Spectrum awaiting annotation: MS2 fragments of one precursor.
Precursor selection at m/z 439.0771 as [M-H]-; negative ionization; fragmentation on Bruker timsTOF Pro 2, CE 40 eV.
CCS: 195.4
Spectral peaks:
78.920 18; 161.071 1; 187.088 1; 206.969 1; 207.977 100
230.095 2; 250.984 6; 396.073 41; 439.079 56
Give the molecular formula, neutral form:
C21H21BrN4O2
Groups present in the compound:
amide; urea; benzene ring; indole; aryl bromide
2D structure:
CC(NC(=O)c1cc2c(C)c(Br)ccc2[nH]1)c1cccc(N2CCNC2=O)c1
Proper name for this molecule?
5-bromo-4-methyl-N-{1-[3-(2-oxoimidazolidin-1-yl)phenyl]ethyl}-1H-indole-2-carboxamide
